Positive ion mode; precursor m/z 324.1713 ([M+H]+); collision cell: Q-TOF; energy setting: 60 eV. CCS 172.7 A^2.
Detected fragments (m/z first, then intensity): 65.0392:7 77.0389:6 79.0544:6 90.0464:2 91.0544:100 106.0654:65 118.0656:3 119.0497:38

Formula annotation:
C19H21N3O2
Structure, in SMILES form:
c1ccc(C(=O)N(C)C)cc1CN1CC(=O)Nc2ccccc2C1
